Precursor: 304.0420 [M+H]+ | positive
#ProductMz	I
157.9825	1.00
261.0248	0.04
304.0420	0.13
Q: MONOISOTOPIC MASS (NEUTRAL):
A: 303.0345
Q: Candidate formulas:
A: C13H10ClN5S (+0.6 ppm), C8H13ClF2N3O3P (-1.3 ppm), C12H12Cl2FN3O (+1.9 ppm), C12H8F3NO5 (-2.4 ppm), C9H8F2N5O3P (+4.8 ppm); 28 CHNOPSFCl formulas within 5 ppm
Q: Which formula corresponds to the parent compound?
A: C13H10ClN5S
Q: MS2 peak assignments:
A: 157.9825 C6H5ClNS+
Q: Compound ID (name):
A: 3-Chloro-4-(1-phenyl-1H-tetrazol-5-ylsulfanyl)-phenylamine
Q: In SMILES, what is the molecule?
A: Nc1ccc(Sc2nnnn2-c2ccccc2)c(Cl)c1
Q: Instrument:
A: Orbitrap ID-X
Q: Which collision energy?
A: NCE 15
